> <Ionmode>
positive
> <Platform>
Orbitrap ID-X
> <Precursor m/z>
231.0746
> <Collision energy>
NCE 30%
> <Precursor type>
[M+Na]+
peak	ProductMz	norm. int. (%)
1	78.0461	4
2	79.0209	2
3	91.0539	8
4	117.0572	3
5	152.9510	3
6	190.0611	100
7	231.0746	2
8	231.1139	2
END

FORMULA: C10H12N2O3
SMILES: CN(C)C(=O)Nc1cccc(C(=O)O)c1
